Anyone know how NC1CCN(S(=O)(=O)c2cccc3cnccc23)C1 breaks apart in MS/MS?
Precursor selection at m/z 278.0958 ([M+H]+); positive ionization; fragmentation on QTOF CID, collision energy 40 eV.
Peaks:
-----
- 101.040,2
- 102.046,3
- 103.054,4
- 117.058,3
- 118.066,3
- 128.051,31 (C9H6N+)
- 129.058,100 (C9H7N+)
- 145.053,8
- 146.061,58
- 156.057,2
- 194.028,7 (C9H8NO2S+)
-----
